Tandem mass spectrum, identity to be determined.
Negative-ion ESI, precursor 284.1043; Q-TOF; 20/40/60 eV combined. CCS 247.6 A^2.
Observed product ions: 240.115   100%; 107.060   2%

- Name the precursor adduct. [M-H]-
- Molecular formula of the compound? C15H15N3O3
- Annotated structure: C(=O)(NC(C(=O)O)c1ccccc1)c1n[nH]c2c1CCC2
- What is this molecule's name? (2R)-2-({1H,4H,5H,6H-cyclopenta[c]pyrazol-3-yl}formamido)-2-phenylacetic acid
